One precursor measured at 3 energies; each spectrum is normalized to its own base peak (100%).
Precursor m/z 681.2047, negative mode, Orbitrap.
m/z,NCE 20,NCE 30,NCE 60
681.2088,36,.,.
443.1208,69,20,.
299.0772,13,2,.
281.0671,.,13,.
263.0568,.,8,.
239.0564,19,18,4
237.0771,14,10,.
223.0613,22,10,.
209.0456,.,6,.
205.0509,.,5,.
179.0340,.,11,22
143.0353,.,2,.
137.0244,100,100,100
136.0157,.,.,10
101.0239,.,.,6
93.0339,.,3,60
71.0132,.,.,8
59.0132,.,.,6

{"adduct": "[M-H]-", "fragments": "443.1208 C19H23O12-; 299.0772 C13H15O8-; 281.0671 C13H13O7-; 239.0564 C11H11O6-; 237.0771 C12H13O5-; 223.0613 C11H11O5-; 179.0340 C9H7O4-; 137.0244 C7H5O3-", "formula": "C31H38O17", "class": "Phenylpropanoids and polyketides > Cinnamic acids and derivatives > Hydroxycinnamic acids and derivatives", "name": "Tenuifoliside A", "smiles": "OCC1OC(CO)(OC2OC(COC(=O)c3ccc(O)cc3)C(O)C(O)C2O)C(OC(=O)C=Cc2cc(OC)c(OC)c(OC)c2)C1O", "main_genus": "Polygala"}
